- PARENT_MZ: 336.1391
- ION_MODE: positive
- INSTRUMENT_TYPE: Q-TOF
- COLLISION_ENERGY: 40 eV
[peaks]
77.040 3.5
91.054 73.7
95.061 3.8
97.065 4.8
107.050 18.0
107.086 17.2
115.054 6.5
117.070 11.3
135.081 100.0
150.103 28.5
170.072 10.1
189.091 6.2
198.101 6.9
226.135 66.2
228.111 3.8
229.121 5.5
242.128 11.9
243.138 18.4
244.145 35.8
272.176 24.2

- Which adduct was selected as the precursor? [M+H]+
- State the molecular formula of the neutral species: C16H21N3O3S
- What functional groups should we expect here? benzene ring
- Report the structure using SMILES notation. CCOc1ccccc1CS(=O)(=O)c1nnc2n1CCCCC2
